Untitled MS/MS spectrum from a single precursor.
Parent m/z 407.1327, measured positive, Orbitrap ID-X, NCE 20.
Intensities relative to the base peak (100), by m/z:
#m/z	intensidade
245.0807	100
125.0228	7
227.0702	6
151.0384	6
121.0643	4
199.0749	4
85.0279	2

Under [M+H]+, neutral M equals 407.1327 - 1.0073 = 406.1254 Da.
My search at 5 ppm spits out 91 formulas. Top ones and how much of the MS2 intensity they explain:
C17H14N10O3 +1.0 ppm, 100%
C21H23FO5S +1.0 ppm, 100%
C14H15FN10O4 -1.9 ppm, 100%
C20H22O9 -2.4 ppm, 100%
Tied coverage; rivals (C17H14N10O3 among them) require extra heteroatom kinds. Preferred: C20H22O9, -2.4 ppm, RDBE 10.
Explaining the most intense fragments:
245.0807 C14H13O4+, loss of an anhydrohexose (C6H10O5)
227.0702 C14H11O3+, loss of a hexose (C6H12O6)
151.0384 C8H7O3+, loss of C12H16O6
125.0228 C6H5O3+, loss of C14H18O6
121.0643 C8H9O+, loss of C12H14O8
Putative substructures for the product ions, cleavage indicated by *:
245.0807 *Oc1c(O)cc(O)cc1C=Cc1ccc(O)cc1
227.0702 *c1c(O)cc(O)cc1C=Cc1ccc(O)cc1
151.0384 *C=Cc1cc(O)cc(O)c1O*
125.0228 *Oc1c(*)cc(O)cc1O
All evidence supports C20H22O9 with the connectivity OCC1OC(Oc2c(O)cc(O)cc2C=Cc2ccc(O)cc2)C(O)C(O)C1O.
Can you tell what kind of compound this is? Stilbene glycosides
